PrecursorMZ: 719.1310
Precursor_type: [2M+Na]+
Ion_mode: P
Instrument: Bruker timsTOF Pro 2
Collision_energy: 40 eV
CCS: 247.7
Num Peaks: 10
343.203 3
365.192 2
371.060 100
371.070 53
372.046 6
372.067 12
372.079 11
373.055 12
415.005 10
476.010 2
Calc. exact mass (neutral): 348.0715. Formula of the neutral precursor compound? C15H16N4O2S2.
